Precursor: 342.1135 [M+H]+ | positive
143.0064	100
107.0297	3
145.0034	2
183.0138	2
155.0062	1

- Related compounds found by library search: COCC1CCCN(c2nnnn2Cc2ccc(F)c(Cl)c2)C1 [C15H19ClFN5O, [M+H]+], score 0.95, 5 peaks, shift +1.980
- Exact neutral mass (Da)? 341.1055
- Formula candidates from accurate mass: C13H24ClNO5S (-0.4 ppm), C14H17ClFN5O2 (+2.2 ppm), C11H15N7O6 (-6.3 ppm), C12H21FNO7P (+6.6 ppm), C13H18F3NO6 (-7.0 ppm); 74 CHNOPSFCl formulas within 10 ppm
- Elemental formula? C14H17ClFN5O2
- In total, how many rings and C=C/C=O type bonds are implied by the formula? 8
- Propose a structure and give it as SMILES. N(C)(CC1COCCO1)c1nnnn1Cc1ccc(F)c(Cl)c1
- Which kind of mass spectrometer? Bruker timsTOF Pro 2
- Which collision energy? 40 eV
- Collision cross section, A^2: 177.1
